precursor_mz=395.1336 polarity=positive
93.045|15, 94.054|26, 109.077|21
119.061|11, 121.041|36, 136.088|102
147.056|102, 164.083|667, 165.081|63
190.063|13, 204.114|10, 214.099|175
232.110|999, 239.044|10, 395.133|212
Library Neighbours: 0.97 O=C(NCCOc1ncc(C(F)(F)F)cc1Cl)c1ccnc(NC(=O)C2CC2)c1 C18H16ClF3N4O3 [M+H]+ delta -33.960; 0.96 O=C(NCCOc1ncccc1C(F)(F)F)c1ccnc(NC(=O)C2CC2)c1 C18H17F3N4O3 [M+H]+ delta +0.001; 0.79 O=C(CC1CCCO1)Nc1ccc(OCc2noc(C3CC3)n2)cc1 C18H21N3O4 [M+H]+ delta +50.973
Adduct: [M+H]+
Formula: C18H17F3N4O3
Rdbe: 11
Smiles: O=C(NCCOc1cccc(C(F)(F)F)n1)c1ccnc(NC(=O)C2CC2)c1
Name: 2-cyclopropaneamido-N-(2-{[6-(trifluoromethyl)pyridin-2-yl]oxy}ethyl)pyridine-4-carboxamide
Instrument: Bruker timsTOF Pro 2
Collision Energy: stepped 20/40/60 eV
Ccs: 187.1
